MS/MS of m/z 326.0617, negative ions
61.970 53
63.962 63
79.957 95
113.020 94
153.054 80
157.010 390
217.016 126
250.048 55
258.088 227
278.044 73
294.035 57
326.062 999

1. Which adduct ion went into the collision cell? [M-H]-
2. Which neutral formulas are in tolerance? C13H14FN3O4S (+0.2 ppm), C15H18ClNO3S (-1.9 ppm), C11H16F2NO6P (+2.0 ppm), C13H12ClF2N5O (-2.7 ppm), C12H13N3O8 (-3.9 ppm); 40 CHNOPSFCl formulas within 5 ppm
3. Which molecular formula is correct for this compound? C13H14FN3O4S
4. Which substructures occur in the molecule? methoxy, sulfonamide, benzene ring, pyrimidine, aryl fluoride
5. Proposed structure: COc1ncc(NS(=O)(=O)Cc2ccccc2F)c(OC)n1
6. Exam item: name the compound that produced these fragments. N-(2,4-dimethoxypyrimidin-5-yl)-1-(2-fluorophenyl)methanesulfonamide
7. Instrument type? Orbitrap ID-X
8. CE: NCE 20
